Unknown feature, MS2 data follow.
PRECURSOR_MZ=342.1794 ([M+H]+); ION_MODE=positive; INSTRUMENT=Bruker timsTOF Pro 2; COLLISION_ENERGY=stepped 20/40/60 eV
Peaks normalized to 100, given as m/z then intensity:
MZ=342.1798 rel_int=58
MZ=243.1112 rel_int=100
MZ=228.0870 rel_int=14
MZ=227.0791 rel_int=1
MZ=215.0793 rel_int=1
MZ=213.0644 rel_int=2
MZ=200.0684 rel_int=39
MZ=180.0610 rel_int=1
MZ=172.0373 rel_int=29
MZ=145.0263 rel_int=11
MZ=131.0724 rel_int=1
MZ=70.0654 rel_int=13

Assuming [M+H]+, what neutral mass results? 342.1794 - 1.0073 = 341.1721 Da.
Of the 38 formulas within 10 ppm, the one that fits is C17H22F3N3O (+1.8 ppm, RDBE 7).
Fragment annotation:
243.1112 C12H14F3N2+, loss of C5H9NO
228.0870 C11H11F3N2+, loss of C6H12NO
200.0684 C10H9F3N+, loss of C7H14N2O
172.0373 C8H5F3N+, loss of C9H18N2O
145.0263 C7H4F3+, loss of C10H19N3O
70.0654 C4H8N+, loss of C13H15F3N2O
Assign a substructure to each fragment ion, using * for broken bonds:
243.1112 *CN1CCN(c2cccc(C(F)(F)F)c2)CC1
228.0870 *N1CCN(c2cccc(C(F)(F)F)c2)CC1
145.0263 *c1cccc(C(F)(F)F)c1
With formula C17H22F3N3O, the structure that explains the spectrum is O=C(CCN1CCN(c2cccc(C(F)(F)F)c2)CC1)NC1CC1.
